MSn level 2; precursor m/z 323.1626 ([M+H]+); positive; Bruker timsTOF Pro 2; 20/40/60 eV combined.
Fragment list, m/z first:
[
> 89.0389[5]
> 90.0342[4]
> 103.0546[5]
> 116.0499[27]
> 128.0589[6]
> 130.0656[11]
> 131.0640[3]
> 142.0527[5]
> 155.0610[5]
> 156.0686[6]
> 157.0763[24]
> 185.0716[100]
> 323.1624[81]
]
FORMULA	C17H18N6O
SMILES	n1nc2n(c1C)CCN(C(=O)c1ccc(-n3nccc3C)cc1)C2
NAME	5-methyl-1-(4-{3-methyl-5H,6H,7H,8H-[1,2,4]triazolo[4,3-a]pyrazine-7-carbonyl}phenyl)-1H-pyrazole
